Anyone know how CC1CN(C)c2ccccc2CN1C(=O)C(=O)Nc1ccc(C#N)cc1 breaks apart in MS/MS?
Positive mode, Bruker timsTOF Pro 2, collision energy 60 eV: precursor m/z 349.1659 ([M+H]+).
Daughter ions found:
tall, over 30%: 144.081 [C10H10N+]; 145.087. medium, 5 to 30%: 91.055 [C7H7+]; 106.066 [C7H8N+]; 118.066 [C8H8N+]; 120.081 [C8H10N+]; 132.081 [C9H10N+]; 134.097 [C9H12N+]; 146.094; 159.093 [C10H11N2+]; 160.113 [C11H14N+].
CCS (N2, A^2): 190.9
